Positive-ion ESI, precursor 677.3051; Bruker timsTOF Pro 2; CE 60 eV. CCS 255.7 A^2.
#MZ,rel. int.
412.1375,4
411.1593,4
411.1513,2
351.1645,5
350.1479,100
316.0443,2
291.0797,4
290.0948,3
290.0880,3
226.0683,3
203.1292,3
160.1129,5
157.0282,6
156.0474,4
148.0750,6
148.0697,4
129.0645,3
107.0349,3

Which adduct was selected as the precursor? [2M+Na]+
Top-ranked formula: C18H21N3O3
Give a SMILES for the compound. CN(Cc1ccc(C(=O)O)cc1)C(=O)c1ccn(C2CCCC2)n1
